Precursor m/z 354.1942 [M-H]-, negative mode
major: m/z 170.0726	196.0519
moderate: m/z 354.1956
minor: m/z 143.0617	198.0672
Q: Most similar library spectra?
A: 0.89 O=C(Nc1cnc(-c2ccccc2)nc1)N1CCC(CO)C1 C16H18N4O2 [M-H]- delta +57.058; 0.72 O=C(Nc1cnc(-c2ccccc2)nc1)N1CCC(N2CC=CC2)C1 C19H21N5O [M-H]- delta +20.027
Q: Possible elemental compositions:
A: C19H25N5O2 (+1.8 ppm), C15H30FNO7 (+2.4 ppm), C11H29N7O4S (+3.7 ppm), C14H25F4N5O (+5.5 ppm), C14H31FN3O4P (-6.0 ppm); 34 CHNOPSFCl formulas within 10 ppm
Q: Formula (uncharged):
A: C19H25N5O2
Q: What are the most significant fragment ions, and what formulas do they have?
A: 196.0519 C11H6N3O-; 170.0726 C10H8N3-
Q: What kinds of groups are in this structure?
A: alcohol; tertiary amine; urea; benzene ring; piperazine; pyrimidine
Q: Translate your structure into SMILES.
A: CC(O)CN1CCN(C(=O)Nc2cnc(-c3ccccc3)nc2)C(C)C1
Q: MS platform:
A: Bruker timsTOF Pro 2
Q: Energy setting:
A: 40 eV
Q: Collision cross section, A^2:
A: 197.6
